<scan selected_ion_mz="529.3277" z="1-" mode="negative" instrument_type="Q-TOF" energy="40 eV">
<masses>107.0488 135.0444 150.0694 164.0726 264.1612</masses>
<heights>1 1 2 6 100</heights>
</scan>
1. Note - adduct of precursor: [2M-H]-
2. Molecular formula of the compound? C15H23NO3
3. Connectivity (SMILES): CCC(CC)C(O)CNC(=O)c1ccc(C)c(O)c1
